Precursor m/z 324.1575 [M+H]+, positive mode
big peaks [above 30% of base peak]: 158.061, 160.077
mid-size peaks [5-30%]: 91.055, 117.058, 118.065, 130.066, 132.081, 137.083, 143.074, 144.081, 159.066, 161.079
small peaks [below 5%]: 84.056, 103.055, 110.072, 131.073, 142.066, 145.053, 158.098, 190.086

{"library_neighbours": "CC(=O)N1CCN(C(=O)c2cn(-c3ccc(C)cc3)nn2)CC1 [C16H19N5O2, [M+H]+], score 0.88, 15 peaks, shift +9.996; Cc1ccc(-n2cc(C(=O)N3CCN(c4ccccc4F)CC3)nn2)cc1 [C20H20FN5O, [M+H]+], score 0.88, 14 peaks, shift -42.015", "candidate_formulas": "C15H21F4NO2 (-1.9 ppm), C16H17N7O (+2.4 ppm), C11H23FN5O3P (-6.3 ppm); 36 CHNOPSFCl formulas within 10 ppm", "formula": "C16H17N7O", "fragments": "190.086 C7H8N7+, 145.053 C7H5N4+, 137.083 C6H9N4+, 110.072 C5H8N3+, 91.055 C7H7+", "smiles": "Cc1cccc(-n2cc(C(=O)N3CCn4nc(C)nc4C3)nn2)c1", "instrument": "Bruker timsTOF Pro 2", "collision_energy": "40 eV", "ccs": "185.4"}
